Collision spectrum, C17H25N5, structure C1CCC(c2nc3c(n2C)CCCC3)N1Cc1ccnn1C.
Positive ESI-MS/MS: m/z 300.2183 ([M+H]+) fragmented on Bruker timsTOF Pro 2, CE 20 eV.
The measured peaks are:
300.2187  1.00; 164.1192  0.51; 137.1083  0.47; 95.0614  0.11; 189.1393  0.05; 177.1395  0.03; 298.2035  0.02
